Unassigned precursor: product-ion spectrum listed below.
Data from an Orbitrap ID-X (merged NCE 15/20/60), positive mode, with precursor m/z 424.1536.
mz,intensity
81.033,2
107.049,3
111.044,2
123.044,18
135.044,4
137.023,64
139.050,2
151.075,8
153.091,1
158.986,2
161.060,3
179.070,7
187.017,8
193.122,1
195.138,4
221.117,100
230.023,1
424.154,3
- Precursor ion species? [M+H]+
- Determine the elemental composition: C19H25N3O6S
- In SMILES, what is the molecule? CCCOc1ccc(C(=O)NS(=O)(=O)c2cnn3c2OCCC3)c(OCCC)c1
